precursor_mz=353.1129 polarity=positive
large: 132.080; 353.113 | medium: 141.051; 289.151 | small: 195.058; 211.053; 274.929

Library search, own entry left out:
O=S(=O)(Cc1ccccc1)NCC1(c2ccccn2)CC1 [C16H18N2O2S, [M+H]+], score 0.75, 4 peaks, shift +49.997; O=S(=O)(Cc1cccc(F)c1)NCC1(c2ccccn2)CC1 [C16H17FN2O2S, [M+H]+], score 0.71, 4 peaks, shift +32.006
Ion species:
[M+H]+
Which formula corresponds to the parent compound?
C17H18F2N2O2S
Resolved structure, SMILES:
O=S(=O)(Cc1ccc(C(F)F)cc1)NCC1(c2ccccn2)CC1
MS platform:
Orbitrap ID-X
CE:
20% (normalized)
